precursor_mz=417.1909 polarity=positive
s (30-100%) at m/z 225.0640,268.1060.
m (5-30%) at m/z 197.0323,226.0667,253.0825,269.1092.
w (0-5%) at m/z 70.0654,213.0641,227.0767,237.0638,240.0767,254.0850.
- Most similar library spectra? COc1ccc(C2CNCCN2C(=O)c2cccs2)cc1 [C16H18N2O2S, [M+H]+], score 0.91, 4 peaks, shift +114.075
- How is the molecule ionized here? [M+H]+
- Candidate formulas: C22H23F3N4O (+2.9 ppm), C18H28F4O6 (+3.4 ppm), C13H29FN6O6S (-4.1 ppm), C19H27F3N4OS (-5.2 ppm), C11H25F5N6O5 (+7.1 ppm); 133 CHNOPSFCl formulas within 10 ppm
- what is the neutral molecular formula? C22H23F3N4O
- What's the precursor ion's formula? C22H24F3N4O+
- Main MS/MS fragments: 268.1060 C13H13F3N3+; 225.0640 C11H8F3N2+; 197.0323 C9H4F3N2+
- Equivalents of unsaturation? 12
- Predicted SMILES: Cc1cccc(C)c1NC(=O)CN1CCN(c2ccc(C(F)(F)F)cc2C#N)CC1
- MS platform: Bruker timsTOF Pro 2
- Which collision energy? 40 eV
- Collision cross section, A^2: 205.5
